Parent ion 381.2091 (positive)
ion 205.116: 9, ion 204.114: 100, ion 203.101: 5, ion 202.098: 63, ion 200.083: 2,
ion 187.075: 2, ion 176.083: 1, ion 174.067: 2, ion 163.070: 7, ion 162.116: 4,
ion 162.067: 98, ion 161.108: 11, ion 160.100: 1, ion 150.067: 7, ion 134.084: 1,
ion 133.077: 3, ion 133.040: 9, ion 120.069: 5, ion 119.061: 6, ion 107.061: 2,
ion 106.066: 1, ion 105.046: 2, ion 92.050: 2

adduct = [M+H]+
neutral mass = 380.2012
formula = C22H25FN4O
groups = urea, benzene ring, pyridine, pyrrolidine, aryl fluoride
smiles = O=C(NCc1ccc(N2CCCC2)nc1)N1CC=C(c2ccccc2F)CC1
name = 4-(2-fluorophenyl)-N-{[6-(pyrrolidin-1-yl)pyridin-3-yl]methyl}-1,2,3,6-tetrahydropyridine-1-carboxamide
instrument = Bruker timsTOF Pro 2
collision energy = 60 eV
ccs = 194.2
